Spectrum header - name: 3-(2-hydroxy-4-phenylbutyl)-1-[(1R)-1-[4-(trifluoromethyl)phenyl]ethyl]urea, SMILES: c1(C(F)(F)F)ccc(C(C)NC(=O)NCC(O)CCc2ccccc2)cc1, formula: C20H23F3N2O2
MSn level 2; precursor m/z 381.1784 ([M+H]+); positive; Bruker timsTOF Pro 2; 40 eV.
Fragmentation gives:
large at m/z 131.086 [C10H11+].
medium at m/z 91.055, 105.070 [C8H9+].
small at m/z 173.058 [C9H8F3+], 129.070 [C10H9+], 148.113, 116.062 [C9H8+], 153.052.
Collision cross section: 188.2
